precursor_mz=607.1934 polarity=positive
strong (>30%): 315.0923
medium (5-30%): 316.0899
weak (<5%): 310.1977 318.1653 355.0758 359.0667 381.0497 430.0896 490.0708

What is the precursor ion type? [2M+Na]+. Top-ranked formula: C15H14F2N2O2. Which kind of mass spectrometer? Bruker timsTOF Pro 2. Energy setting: 20 eV. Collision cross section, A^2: 236.4.
